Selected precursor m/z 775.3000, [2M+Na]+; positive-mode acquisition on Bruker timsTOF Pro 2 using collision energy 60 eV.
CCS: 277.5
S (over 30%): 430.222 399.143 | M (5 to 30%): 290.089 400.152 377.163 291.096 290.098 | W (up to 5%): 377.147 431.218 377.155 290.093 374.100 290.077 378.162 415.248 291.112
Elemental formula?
C21H20N4O3
Exercise: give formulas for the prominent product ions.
399.143 C21H20N4NaO3+
2D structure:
Cc1ccc(NC(=O)c2cnc3ccccc3n2)cc1C(=O)N1CCOCC1
